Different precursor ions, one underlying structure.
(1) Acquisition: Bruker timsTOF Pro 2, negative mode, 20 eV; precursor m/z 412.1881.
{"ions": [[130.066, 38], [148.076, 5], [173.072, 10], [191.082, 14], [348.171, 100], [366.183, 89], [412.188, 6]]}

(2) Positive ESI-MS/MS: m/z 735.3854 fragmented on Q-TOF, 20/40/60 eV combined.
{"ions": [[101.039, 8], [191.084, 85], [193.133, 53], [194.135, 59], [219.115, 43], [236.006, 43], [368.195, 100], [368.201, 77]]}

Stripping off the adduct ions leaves 367.1899 from 412.1881 as [M+HCOO]-, 367.1891 from 735.3854 as [2M+H]+.
Give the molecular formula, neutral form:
C21H25N3O3
Which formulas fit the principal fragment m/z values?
from the [M+HCOO]- precursor, 366.183 C21H24N3O3-; 348.171 C21H22N3O2-; 191.082 C10H11N2O2-; 173.072 C10H9N2O-; 130.066 C9H8N-
Putative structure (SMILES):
CN(C)C(=O)c1cccc(CCNC(=O)NC2c3ccccc3CC2O)c1
